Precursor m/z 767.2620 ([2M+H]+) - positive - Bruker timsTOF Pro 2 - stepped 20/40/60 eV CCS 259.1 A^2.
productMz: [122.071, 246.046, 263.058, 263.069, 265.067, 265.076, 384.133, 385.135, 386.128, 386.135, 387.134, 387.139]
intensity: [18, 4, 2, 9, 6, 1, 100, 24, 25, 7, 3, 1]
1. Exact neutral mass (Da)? 383.1261
2. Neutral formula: C18H18ClN7O
3. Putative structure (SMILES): C1CC1c1nc(C(=O)NC2CCCn3ncnc32)nn1-c1ccccc1Cl
